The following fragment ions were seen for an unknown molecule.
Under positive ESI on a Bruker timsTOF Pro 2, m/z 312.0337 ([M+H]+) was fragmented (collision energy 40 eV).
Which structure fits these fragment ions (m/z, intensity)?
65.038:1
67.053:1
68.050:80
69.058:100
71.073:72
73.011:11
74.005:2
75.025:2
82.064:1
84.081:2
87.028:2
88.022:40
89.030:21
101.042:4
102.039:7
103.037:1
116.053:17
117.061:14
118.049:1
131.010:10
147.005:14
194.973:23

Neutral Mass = 311.0262
Formula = C11H12F3NO2S2
Rdbe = 5
Groups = sulfonamide, thioether, benzene ring, aryl fluoride
Smiles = O=S(=O)(c1cc(F)c(F)cc1F)N1CCCSCC1
